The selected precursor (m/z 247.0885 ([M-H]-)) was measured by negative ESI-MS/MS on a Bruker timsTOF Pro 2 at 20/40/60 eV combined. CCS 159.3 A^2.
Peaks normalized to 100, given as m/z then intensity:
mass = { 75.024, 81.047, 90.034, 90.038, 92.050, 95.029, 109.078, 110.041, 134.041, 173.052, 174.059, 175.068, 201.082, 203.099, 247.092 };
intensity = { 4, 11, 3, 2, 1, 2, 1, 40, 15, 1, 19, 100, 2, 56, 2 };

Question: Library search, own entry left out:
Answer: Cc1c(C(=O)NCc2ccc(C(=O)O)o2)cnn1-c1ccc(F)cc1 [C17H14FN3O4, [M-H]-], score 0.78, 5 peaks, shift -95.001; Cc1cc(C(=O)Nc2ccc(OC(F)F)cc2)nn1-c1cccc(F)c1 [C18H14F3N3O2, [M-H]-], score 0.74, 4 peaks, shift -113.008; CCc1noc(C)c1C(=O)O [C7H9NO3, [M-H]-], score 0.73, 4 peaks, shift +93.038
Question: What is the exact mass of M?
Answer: 248.0961
Question: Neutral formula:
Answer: C13H13FN2O2
Question: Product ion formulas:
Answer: 203.099 C12H12FN2-; 175.068 C10H8FN2-; 75.024 C6H3-
Question: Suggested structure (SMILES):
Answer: c1(F)cccc(-n2ncc(C(=O)O)c2CCC)c1
